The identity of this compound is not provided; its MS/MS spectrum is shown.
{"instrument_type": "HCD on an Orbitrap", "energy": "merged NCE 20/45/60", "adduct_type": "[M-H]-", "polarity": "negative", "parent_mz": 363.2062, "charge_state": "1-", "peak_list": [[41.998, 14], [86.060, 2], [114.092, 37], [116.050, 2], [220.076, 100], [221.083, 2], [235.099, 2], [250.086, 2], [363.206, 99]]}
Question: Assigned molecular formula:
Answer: C23H28N2O2
Question: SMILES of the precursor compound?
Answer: O=C(NCC(c1ccc(OC)cc1)c1c[nH]c2ccccc12)C(CC)CC
